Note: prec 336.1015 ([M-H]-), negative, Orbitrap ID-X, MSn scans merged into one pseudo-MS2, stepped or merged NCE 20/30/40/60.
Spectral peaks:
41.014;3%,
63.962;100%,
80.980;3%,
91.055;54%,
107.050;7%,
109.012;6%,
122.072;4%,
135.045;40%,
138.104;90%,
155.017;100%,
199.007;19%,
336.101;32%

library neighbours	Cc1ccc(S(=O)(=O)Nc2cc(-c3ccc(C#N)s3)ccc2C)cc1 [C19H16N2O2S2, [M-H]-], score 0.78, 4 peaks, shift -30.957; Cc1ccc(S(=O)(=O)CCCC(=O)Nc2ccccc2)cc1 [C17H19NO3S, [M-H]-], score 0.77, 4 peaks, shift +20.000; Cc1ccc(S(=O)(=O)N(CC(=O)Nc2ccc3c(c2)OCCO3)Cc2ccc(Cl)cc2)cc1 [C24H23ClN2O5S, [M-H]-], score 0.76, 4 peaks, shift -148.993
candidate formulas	C13H21FNO6P (-0.8 ppm), C14H21ClFNO5 (-1.3 ppm), C15H19N3O4S (-2.5 ppm); 35 CHNOPSFCl formulas within 5 ppm
formula	C15H19N3O4S
smiles	Cc1ccc(S(=O)(=O)Nc2cc(C(C)(C)C)[nH]n2)cc1C(=O)O
name	5-[(3-tert-butyl-1H-pyrazol-5-yl)sulfamoyl]-2-methylbenzoic acid
